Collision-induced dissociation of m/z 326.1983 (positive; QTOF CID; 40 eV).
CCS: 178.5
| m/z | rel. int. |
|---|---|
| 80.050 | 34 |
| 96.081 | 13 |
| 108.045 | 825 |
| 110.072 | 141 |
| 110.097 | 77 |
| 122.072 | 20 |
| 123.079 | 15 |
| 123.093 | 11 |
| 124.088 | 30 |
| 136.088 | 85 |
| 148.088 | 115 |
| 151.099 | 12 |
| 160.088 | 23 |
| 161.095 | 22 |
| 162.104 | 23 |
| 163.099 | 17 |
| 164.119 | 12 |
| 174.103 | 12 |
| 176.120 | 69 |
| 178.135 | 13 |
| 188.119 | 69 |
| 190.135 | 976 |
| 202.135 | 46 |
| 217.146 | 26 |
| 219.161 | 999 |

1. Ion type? [M+H-H2O]+
2. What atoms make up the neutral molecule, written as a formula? C18H25N5O2
3. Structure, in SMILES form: Cc1cc(N2CC(N3CC(C(=O)N(C)C)CC3=O)C2)nc(C2CC2)n1
